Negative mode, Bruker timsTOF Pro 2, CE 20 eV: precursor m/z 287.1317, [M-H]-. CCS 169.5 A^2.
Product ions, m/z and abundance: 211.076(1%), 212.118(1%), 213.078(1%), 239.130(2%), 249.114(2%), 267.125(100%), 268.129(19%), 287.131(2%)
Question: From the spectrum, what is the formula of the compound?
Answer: C15H17FN4O
Question: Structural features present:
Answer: amide, benzene ring, piperidine, aryl fluoride
Question: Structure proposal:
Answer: Cc1ccc(C(=O)N2CCCCC2c2nnc[nH]2)c(F)c1
